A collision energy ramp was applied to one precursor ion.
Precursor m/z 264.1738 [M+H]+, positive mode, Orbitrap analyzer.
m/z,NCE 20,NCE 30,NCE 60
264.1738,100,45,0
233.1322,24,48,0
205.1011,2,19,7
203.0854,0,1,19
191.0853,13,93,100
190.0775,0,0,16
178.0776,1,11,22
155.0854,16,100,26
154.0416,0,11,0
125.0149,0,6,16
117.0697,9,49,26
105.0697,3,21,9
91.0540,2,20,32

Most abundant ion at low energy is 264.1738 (C19H22N+); at high energy it is 191.0853 (C15H11+).
formula	C19H21N
smiles	CNCCCC1c2ccccc2C=Cc2ccccc21
name	protriptyline
